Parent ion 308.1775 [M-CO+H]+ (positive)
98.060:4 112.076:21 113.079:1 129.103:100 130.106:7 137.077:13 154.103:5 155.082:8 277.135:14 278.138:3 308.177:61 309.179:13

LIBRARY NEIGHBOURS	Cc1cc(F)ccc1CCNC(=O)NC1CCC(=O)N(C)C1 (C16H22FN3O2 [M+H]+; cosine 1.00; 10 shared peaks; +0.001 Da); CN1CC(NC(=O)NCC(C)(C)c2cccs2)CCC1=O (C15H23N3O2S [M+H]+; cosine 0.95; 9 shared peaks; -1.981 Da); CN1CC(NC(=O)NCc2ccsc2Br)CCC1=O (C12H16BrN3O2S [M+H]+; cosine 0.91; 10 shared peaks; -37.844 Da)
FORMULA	C17H22FN3O3
SMILES	COc1ccc(F)cc1C(=O)N1CCC2C(C1)NC(=O)N2C(C)C
INSTRUMENT	Bruker timsTOF Pro 2
COLLISION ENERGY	20 eV
CCS	163.3
